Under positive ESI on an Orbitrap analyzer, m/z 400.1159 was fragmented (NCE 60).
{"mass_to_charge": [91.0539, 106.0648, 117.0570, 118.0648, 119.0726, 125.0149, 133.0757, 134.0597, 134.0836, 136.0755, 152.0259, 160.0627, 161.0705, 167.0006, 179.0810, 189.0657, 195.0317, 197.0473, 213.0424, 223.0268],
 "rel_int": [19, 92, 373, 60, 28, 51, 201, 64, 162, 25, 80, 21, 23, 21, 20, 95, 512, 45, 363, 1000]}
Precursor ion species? [M+H]+
Neutral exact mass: 399.1098
Parent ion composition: C19H19ClN5O3+
Annotate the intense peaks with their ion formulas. 223.0268 C10H8ClN2O2+; 195.0317 C9H8ClN2O+; 189.0657 C10H9N2O2+; 152.0259 C8H7ClN+; 134.0836 C8H10N2+; 133.0757 C8H9N2+; 117.0570 C8H7N+; 106.0648 C7H8N+
The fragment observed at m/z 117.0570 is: C8H7N+
Neutral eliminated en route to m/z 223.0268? C9H11N3O
Diagnostic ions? 125.0149 = chlorobenzyl
Identify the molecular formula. C19H18ClN5O3
RDBE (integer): 13
Groups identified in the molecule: amide; urea; benzene ring; aryl chloride
Compound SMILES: NC(=O)N1CCc2cc(NC(=O)c3cc(N4CCNC4=O)ccc3Cl)ccc21
